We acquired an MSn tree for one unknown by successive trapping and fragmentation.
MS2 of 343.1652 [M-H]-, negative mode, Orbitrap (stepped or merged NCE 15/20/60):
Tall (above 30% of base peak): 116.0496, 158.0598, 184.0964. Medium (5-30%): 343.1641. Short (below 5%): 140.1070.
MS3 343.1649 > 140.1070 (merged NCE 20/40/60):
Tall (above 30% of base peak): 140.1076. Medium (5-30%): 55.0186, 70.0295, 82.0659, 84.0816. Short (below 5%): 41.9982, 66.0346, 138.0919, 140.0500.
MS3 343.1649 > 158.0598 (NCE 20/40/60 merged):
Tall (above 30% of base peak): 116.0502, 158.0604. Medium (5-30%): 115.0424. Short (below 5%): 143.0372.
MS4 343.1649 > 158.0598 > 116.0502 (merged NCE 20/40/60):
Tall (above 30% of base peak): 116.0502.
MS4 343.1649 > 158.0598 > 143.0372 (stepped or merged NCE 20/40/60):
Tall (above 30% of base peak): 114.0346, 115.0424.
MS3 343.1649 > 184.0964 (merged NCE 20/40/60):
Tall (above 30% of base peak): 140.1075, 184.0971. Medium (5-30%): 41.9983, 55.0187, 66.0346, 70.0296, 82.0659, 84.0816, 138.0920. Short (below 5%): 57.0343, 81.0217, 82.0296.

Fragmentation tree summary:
C19H23N2O4- -(C11H9NO3)-> C8H14NO-
{"formula": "C19H24N2O4", "class": "Amino acids, peptides, and analogues", "smiles": "CC(=O)c1cn(CCC(=O)NC(CC(C)C)C(=O)O)c2ccccc12"}
